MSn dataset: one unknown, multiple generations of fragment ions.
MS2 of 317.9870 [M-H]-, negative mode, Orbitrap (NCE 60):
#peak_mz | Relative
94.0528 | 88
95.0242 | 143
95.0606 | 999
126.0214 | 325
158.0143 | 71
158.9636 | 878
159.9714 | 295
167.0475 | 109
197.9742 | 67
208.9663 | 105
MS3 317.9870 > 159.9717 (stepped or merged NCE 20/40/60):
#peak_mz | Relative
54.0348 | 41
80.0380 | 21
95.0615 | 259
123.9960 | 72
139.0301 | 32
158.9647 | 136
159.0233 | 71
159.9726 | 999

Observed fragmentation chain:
C11H10Cl2N3O2S- -(C5H6N2O2S)-> C6H4Cl2N-
Composition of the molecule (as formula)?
C11H11Cl2N3O2S
What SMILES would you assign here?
Cc1nn(C)cc1S(=O)(=O)Nc1ccc(Cl)c(Cl)c1
